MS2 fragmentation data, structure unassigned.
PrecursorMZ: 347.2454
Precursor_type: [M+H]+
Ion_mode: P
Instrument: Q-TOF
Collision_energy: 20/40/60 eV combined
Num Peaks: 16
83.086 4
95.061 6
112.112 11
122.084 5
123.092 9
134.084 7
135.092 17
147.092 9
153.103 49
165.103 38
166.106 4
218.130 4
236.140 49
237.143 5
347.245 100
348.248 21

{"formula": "C19H30N4O2", "groups": "amide; tertiary amine; imidazole", "smiles": "Cn1ccnc1C1OCCC1CNC(=O)C1CN(C2CCCCC2)C1"}
